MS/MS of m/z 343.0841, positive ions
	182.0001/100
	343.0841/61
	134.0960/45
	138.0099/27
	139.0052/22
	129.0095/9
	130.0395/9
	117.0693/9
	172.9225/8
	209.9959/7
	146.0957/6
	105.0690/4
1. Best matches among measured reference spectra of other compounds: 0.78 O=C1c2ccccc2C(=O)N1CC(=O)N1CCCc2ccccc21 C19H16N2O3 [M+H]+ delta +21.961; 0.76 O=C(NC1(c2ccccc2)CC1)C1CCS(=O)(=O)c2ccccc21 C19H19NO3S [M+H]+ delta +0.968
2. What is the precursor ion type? [M+H]+
3. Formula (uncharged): C18H15ClN2O3
4. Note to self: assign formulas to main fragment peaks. 182.0001 C8H5ClNO2+; 146.0957 C10H12N+; 138.0099 C7H5ClN+; 134.0960 C9H12N+; 117.0693 C9H9+; 105.0690 C8H9+
5. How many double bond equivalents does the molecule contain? 12
6. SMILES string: O=C(Cn1c(=O)oc2ccc(Cl)cc21)N1CCc2ccccc2C1
7. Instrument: Orbitrap ID-X
8. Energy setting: NCE 20/30/60 merged
